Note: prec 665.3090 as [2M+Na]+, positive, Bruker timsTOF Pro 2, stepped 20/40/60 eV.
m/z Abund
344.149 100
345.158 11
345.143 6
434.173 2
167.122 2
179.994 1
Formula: C15H20FN5O2
Smiles: Cn1c(CC2CCCCC2NC(=O)c2cc(F)c[nH]2)n[nH]c1=O
